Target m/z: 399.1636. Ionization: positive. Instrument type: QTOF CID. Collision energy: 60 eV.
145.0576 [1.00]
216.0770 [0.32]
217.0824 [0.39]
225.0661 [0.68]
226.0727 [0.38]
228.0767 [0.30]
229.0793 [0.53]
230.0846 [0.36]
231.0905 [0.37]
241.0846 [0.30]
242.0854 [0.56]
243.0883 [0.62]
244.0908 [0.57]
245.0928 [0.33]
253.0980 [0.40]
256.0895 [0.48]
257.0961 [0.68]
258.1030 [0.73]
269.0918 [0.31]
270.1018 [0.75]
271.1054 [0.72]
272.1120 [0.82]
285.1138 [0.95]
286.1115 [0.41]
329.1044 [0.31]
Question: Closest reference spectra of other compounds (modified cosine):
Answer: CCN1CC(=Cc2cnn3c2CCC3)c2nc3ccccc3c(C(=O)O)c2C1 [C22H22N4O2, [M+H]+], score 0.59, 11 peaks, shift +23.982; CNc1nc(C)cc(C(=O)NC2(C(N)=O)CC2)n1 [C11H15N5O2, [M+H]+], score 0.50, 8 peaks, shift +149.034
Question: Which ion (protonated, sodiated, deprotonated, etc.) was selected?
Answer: [M+H]+
Question: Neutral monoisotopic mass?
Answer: 398.1554
Question: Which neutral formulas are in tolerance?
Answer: C21H20F2N4O2 (+2.2 ppm), C24H19FN4O (+5.1 ppm), C15H25F3N4O3S (-9.1 ppm); 132 CHNOPSFCl formulas within 10 ppm
Question: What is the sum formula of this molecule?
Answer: C21H20F2N4O2
Question: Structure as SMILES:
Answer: CCN1CC(=Cc2cn(C)nc2C(F)F)c2nc3ccccc3c(C(=O)O)c2C1
